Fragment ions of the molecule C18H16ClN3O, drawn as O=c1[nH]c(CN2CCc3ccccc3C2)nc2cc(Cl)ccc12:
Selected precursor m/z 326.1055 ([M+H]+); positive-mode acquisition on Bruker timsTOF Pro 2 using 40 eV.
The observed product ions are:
-----
105.070 2%
117.070 7%
119.086 6%
131.073 5%
144.082 3%
146.097 100%
181.017 2%
222.044 3%
-----
Ion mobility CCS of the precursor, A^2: 177.1
